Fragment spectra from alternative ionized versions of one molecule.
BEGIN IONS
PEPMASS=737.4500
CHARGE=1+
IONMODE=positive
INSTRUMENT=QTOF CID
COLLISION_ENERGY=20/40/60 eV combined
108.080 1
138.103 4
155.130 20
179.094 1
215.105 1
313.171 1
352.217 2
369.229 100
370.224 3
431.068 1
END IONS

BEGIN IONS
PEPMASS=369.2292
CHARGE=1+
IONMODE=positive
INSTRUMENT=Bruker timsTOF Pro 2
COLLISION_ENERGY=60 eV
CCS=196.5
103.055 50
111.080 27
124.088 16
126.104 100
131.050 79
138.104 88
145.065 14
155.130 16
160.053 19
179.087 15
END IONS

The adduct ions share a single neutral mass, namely 368.2214 from 737.4500 as [2M+H]+; 368.2219 from 369.2292 as [M+H]+.
- What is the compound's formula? C21H28N4O2
- Write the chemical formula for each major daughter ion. from the [M+H]+ precursor, 138.104 C7H12N3+, 131.050 C9H7O+, 126.104 C6H12N3+, 111.080 C7H11O+, 103.055 C8H7+
- Annotation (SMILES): CC(C)c1nnc(CNC(=O)C2CC23CC(C)(C)Oc2ccccc23)n1C
